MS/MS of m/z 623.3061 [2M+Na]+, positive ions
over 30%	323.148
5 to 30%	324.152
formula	C16H20N4O2
fragments	323.148 C16H20N4NaO2+
instrument	Bruker timsTOF Pro 2
collision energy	40 eV
ccs	254.0
